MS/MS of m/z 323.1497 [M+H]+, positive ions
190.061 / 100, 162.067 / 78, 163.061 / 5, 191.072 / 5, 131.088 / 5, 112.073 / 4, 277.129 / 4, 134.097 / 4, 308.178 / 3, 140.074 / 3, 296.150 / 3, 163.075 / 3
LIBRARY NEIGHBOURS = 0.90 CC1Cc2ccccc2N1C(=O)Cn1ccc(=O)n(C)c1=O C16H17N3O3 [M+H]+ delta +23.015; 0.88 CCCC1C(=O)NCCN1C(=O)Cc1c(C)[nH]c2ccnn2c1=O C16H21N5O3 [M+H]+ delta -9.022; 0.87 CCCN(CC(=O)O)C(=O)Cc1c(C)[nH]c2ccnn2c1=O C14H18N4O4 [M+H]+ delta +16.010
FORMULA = C18H18N4O2
GROUPS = amide; benzene ring; pyrazole; pyrimidine
SMILES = Cc1[nH]c2ccnn2c(=O)c1CC(=O)Nc1ccc2c(c1)CCC2
INSTRUMENT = Bruker timsTOF Pro 2
COLLISION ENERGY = 20 eV
CCS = 177.9
